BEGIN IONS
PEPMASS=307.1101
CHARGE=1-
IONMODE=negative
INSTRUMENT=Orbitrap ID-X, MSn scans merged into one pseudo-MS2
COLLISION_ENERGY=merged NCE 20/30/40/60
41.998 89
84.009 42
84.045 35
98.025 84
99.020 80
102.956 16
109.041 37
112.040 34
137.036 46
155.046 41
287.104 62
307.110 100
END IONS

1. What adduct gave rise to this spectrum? [M-H]-
2. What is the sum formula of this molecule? C15H17FN2O4
3. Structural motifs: amide, imide, methoxy, benzene ring, aryl fluoride
4. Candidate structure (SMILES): COC(CNC(=O)CN1C(=O)CCC1=O)c1cccc(F)c1
